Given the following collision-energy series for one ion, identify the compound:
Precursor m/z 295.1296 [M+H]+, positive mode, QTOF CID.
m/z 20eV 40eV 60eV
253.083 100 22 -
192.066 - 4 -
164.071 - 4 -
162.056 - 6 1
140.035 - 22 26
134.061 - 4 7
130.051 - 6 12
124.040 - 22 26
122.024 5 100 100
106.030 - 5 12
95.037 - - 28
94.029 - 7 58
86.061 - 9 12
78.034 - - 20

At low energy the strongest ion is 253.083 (C11H13N2O5+), but at high energy 122.024 (C6H4NO2+) outgrows it.
What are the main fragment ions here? 253.083 C11H13N2O5+; 140.035 C6H6NO3+; 130.051 C5H8NO3+; 124.040 C6H6NO2+; 122.024 C6H4NO2+; 106.030 C6H4NO+; 95.037 C5H5NO+; 94.029 C5H4NO+
Neutral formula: C14H18N2O5
Which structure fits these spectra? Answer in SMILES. CC(C)Oc1ccc(C(=O)N2CCOCC2C(=O)O)cn1
